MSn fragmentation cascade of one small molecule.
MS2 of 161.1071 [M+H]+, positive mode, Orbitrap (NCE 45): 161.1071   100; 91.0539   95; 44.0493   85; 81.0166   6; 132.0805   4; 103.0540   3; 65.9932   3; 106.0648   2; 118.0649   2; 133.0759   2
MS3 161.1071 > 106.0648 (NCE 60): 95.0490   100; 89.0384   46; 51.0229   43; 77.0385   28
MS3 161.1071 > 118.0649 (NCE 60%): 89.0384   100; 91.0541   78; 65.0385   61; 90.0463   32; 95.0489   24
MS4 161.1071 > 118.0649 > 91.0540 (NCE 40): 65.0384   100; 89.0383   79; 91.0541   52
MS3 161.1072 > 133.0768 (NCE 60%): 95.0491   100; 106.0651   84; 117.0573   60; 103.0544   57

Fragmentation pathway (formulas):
C10H13N2+ -(C3H5N)-> C7H8N+
C10H13N2+ -(C2H5N)-> C8H8N+ -(CHN)-> C7H7+
C10H13N2+ -(C2H4)-> C8H9N2+
Which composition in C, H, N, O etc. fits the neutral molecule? C10H12N2. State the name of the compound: 2-(phenylmethyl)-4,5-dihydro-1H-imidazol-3-ium. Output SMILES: c1ccc(CC2=NCCN2)cc1.
